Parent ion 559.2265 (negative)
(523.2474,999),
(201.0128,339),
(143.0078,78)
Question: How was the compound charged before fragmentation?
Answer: [M+Cl]-
Question: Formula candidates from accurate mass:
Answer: C27H36N6O3S (+0.3 ppm), C20H42F2N2O9S (-1.5 ppm), C23H40F3N4O2PS (+1.8 ppm); 152 CHNOPSFCl formulas within 5 ppm
Question: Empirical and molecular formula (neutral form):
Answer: C27H36N6O3S
Question: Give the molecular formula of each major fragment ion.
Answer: 523.2474 C27H35N6O3S-
Question: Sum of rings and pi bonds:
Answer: 13
Question: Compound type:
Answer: Benzenesulfonamides
Question: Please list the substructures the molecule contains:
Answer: tertiary amine, aniline nitrogen, sulfonamide, benzene ring, pyrrolidine, pyrimidine
Question: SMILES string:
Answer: Cc1cnc(Nc2ccc(OCCN3CCCC3)cc2)nc1Nc1cccc(S(=O)(=O)NC(C)(C)C)c1
Question: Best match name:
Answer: Fedratinib
Question: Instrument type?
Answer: Orbitrap ID-X
Question: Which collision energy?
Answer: NCE 20
